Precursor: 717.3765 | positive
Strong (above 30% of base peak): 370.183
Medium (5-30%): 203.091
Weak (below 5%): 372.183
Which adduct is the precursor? [2M+Na]+. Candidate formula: C15H24F3N5O. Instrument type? Bruker timsTOF Pro 2. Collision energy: stepped 20/40/60 eV. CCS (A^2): 253.9.
